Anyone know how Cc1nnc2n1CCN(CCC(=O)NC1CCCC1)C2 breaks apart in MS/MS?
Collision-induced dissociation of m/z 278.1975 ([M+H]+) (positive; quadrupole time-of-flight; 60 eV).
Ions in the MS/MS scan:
68.050, 0.46;
72.044, 0.19;
80.050, 0.40;
81.046, 0.29;
81.057, 0.19;
82.066, 0.67;
83.048, 0.31;
84.056, 0.24;
94.066, 0.20;
95.061, 0.72;
96.057, 0.88;
96.082, 0.39;
108.069, 0.25;
110.073, 1.00;
122.072, 0.60;
123.066, 0.56;
123.093, 0.91;
137.083, 0.32;
138.091, 0.33;
151.099, 0.29
CCS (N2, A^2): 168.8
